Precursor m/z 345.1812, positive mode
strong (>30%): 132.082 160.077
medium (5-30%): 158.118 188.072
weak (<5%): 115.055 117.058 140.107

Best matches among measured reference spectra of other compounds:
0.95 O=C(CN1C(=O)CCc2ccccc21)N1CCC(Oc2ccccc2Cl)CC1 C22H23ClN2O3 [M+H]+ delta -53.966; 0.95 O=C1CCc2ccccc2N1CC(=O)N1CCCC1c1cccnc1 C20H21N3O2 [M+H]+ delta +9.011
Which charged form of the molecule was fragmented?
[M+H]+
Formula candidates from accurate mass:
C19H24N2O4 (+0.9 ppm), C9H22F2N8O4 (+2.1 ppm), C20H25FN2S (+4.9 ppm); 51 CHNOPSFCl formulas within 10 ppm
Candidate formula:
C19H24N2O4
Precursor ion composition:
C19H25N2O4+
What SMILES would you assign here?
O=C(O)CCC1CCN(C(=O)CN2C(=O)CCc3ccccc32)CC1
Instrument:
Bruker timsTOF Pro 2
CE:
40 eV
Collision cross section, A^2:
183.8
